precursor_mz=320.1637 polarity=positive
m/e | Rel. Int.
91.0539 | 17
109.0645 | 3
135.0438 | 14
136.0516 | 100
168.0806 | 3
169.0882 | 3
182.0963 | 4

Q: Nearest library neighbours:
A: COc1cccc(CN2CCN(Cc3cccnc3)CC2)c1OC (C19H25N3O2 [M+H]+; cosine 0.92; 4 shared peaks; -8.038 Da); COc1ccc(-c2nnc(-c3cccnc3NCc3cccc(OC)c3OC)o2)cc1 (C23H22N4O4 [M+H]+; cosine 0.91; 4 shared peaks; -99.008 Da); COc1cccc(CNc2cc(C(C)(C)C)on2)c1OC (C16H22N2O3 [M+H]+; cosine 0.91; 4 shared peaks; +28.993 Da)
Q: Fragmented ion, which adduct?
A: [M+H]+
Q: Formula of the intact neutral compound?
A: C21H21NO2
Q: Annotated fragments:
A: 182.0963 C13H12N+; 168.0806 C12H10N+; 136.0516 C8H8O2+; 135.0438 C8H7O2+; 109.0645 C7H9O+; 91.0539 C7H7+
Q: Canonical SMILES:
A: COc1cccc(CNc2ccc3c4c(cccc24)CC3)c1OC
Q: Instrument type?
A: Orbitrap ID-X
Q: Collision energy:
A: NCE 60%
